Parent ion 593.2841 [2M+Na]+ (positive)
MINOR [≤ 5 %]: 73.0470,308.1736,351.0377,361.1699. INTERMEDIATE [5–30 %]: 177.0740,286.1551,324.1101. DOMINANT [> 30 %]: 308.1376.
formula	C16H19N3O2
fragments	308.1376 C16H19N3NaO2+
rdbe	9
instrument	Bruker timsTOF Pro 2
collision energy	20/40/60 eV combined
ccs	226.7
